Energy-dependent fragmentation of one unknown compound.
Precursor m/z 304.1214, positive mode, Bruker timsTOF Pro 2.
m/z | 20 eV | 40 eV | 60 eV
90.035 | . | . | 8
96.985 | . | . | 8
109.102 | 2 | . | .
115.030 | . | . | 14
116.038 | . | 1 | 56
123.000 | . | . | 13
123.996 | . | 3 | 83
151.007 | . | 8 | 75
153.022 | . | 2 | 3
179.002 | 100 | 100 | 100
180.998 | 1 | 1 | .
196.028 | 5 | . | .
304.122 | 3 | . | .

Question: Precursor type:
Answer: [M+H]+
Question: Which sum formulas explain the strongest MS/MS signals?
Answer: 179.002 C8H4ClN2O+; 151.007 C7H4ClN2+; 116.038 C7H4N2+; 115.030 C7H3N2+
Question: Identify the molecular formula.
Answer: C16H18ClN3O
Question: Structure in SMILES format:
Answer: O=C(NCC1CC1C1CCC1)c1cnn2cccc(Cl)c12
